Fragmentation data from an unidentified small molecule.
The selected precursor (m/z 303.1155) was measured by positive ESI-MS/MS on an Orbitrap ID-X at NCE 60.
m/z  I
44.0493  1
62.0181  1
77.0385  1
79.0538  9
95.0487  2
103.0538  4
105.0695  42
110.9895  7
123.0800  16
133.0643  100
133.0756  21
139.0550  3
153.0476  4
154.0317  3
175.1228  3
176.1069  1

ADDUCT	[M+H]+
FRAGMENTS	133.0643 C9H9O+, 110.9895 C5H3OS+, 105.0695 C8H9+
FORMULA	C16H18N2O2S
RDBE	9
GROUPS	amide; benzene ring; thiophene
SMILES	Cc1ccc(C(=O)NCCNC(=O)c2cccs2)cc1C
